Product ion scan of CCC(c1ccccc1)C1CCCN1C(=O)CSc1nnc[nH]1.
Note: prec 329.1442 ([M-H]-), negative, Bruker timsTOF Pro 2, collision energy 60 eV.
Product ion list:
#Mass	Abund
70.9835	0.40
84.9861	0.05
98.9898	1.00
111.9980	0.53
112.9810	0.05
139.9912	0.03
Collision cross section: 177.2
